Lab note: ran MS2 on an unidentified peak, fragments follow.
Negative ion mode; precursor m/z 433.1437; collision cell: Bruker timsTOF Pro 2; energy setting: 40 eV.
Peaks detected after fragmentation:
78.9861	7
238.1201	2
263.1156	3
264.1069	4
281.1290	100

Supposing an [M+HCOO]- ion, M works out to 433.1437 - 44.9982 = 388.1455 Da.
Mass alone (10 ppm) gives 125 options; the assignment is C20H24N2O4S, error -0.5 ppm, RDBE 10.
Formulas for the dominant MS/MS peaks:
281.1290 C17H17N2O2-, loss of C4H8O4S
78.9861 CH3O2S-, loss of C20H22N2O4
Assigned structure CC1Cc2cc(-c3ccc(CNC(=O)NCCS(C)(=O)=O)cc3)ccc2O1; molecular formula C20H24N2O4S.
